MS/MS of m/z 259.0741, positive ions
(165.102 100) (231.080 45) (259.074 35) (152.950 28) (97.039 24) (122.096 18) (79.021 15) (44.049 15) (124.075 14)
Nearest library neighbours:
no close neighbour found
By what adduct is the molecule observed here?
[M+H-H2O]+
Formula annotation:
C10H16N2O5S
Elemental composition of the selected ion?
C10H15N2O4S+
How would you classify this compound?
Organoheterocyclic compounds > Biotin and derivatives
Which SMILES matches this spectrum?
O=C(O)CCCCC1C2NC(=O)NC2CS1(=O)=O
Common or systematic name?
Biotin sulfone
Instrument:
Orbitrap ID-X
CE:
NCE 45%
